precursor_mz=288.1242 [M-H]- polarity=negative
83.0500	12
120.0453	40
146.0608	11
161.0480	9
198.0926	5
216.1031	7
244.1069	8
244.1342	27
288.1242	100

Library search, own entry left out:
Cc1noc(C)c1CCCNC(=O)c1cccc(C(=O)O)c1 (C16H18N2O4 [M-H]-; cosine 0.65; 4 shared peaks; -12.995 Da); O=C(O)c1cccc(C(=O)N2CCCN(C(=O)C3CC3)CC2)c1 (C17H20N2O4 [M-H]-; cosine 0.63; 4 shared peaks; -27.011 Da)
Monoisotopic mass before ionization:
289.1314
Assigned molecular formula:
C16H19NO4
Assign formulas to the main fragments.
244.1342 C15H18NO2-, 161.0480 C9H7NO2-, 146.0608 C9H8NO-, 120.0453 C7H6NO-, 83.0500 C5H7O-
Double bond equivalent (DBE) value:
8
Which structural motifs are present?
carboxylic acid; amide; benzene ring
Q: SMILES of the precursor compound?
CCOC1CC2(C1)CC2NC(=O)c1cccc(C(=O)O)c1
Instrument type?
Orbitrap ID-X
Which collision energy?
20% (normalized)
